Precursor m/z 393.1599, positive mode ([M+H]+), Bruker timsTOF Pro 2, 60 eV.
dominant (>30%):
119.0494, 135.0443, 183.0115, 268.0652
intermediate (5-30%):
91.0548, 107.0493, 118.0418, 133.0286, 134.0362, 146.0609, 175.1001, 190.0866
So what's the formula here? C18H24N4O4S
Write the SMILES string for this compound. n1(CCCNC(=O)c2cc(S(=O)(=O)N3CCOCC3)ccc2C)ccnc1
